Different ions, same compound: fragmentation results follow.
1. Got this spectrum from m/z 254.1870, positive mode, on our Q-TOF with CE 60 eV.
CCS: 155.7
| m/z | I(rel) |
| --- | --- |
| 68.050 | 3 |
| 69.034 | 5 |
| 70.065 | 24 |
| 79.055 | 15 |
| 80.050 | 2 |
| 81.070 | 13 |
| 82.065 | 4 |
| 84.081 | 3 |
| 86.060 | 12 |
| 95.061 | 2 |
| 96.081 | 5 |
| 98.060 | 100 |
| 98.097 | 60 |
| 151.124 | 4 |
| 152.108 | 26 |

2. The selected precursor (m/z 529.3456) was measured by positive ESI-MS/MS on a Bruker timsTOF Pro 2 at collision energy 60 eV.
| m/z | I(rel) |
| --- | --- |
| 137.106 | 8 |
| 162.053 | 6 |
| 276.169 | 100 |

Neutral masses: 253.1797 from 254.1870 as [M+H]+; 253.1782 from 529.3456 as [2M+Na]+.
Question: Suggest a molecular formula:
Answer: C13H23N3O2
Question: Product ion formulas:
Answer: from the [M+H]+ precursor, 152.108 C9H14NO+; 98.097 C6H12N+; 98.060 C5H8NO+; 79.055 C6H7+; 70.065 C4H8N+
Question: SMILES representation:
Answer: C1CCN(C(=O)CCN2CCCC2=O)C(CN)C1
